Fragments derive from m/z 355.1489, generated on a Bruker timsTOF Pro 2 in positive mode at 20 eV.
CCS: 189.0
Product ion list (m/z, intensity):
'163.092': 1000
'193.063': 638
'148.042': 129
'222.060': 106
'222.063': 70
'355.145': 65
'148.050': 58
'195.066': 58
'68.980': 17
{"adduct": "[M+H]+", "neutral_mass": "354.1413", "precursor_ion": "C17H24FN2O3S+", "fragments": "193.063 C6H13N2O3S+; 163.092 C11H12F+; 148.042 C5H10NO2S+", "formula": "C17H23FN2O3S", "rdbe": "7", "groups": "amide; sulfone; tertiary amine; benzene ring; aryl fluoride", "smiles": "O=C(CN1CCS(=O)(=O)CC1)NC1(c2ccc(F)cc2)CCCC1"}
